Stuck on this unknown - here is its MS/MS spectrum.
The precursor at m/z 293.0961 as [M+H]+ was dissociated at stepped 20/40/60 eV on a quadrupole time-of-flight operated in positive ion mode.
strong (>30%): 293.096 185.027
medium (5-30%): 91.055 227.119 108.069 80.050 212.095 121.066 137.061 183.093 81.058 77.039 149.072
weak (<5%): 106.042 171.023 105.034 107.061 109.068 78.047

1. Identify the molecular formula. C14H16N2O3S
2. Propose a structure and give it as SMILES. COc1ccc(S(=O)(=O)Nc2cc(C)ccn2)cc1C
